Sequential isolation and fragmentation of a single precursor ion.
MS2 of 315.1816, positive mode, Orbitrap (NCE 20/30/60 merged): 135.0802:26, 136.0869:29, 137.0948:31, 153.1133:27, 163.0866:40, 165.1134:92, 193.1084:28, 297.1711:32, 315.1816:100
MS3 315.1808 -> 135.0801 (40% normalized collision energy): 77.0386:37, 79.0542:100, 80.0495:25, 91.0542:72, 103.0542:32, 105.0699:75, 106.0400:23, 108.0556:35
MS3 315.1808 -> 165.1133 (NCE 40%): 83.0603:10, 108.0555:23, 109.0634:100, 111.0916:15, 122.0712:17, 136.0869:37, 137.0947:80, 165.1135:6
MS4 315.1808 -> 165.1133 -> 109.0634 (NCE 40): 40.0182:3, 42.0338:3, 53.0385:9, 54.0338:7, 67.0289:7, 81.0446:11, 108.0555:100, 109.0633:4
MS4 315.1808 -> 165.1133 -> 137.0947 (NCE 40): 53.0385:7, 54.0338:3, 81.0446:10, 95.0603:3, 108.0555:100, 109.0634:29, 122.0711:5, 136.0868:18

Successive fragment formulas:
C17H23N4O2+ -(C8H12N4O)-> C9H11O+
C17H23N4O2+ -(C9H10O2)-> C8H13N4+ -(C3H6N)-> C5H7N3+
C17H23N4O2+ -(C9H10O2)-> C8H13N4+ -(CH2N)-> C7H11N3+
{"adduct": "[M+H]+", "formula": "C17H22N4O2", "smiles": "CCn1cc(C=NNC(=O)COc2cccc(C)c2C)c(C)n1", "name": "2-(2,3-dimethylphenoxy)-N'-[(E)-(1-ethyl-3-methyl-1H-pyrazol-4-yl)methylidene]acetohydrazide"}
